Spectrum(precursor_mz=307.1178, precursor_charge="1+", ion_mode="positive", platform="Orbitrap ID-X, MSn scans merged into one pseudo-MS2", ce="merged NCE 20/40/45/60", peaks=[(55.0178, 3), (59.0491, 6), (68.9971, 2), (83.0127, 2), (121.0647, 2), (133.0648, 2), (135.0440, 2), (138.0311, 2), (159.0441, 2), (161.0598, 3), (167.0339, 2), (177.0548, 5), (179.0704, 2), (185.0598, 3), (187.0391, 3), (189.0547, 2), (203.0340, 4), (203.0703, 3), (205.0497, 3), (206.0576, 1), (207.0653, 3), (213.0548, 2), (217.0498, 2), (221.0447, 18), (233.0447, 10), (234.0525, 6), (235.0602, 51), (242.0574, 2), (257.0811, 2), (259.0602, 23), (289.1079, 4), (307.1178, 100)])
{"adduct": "[M+H]+", "candidate_formulas": "C16H18O6 (+0.6 ppm), C10H19FN6S2 (+2.8 ppm), C11H18F4O5 (+4.9 ppm); 25 CHNOPSFCl formulas within 5 ppm", "formula": "C16H18O6", "class": "Benzopyrans / 1-benzopyrans", "np_class": "Polyketides / Chromanes / Chromones", "smiles": "COc1c2c(cc3oc(CO)cc(=O)c13)OC(C(C)(C)O)C2", "name": "Cimifugin", "main_family": "Apiaceae"}
